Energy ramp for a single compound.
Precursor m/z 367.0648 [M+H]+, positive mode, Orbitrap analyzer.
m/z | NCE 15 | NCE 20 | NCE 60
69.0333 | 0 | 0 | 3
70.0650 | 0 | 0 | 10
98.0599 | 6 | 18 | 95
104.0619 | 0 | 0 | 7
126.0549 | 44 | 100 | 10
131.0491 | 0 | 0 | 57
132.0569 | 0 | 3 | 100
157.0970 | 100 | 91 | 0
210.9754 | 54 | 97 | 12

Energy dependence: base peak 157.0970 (C7H13N2O2+) at low CE -> 132.0569 (C9H8O+) at high CE.
- Which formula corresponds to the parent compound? C16H19BrN2O3
- Top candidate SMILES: c12ccc(Br)cc1C(N(C)C(=O)CN1CCCC1=O)CCO2
